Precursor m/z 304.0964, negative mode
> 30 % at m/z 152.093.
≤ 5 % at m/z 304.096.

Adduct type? [M-H]-
Identify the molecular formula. C14H16ClN5O
Peak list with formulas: 152.093 C6H10N5-
Assigned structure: c1ccc(Cl)cc1CC(=O)N1CCCC(c2nn[nH]n2)C1
Which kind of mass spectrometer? Orbitrap ID-X
Which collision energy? NCE 20
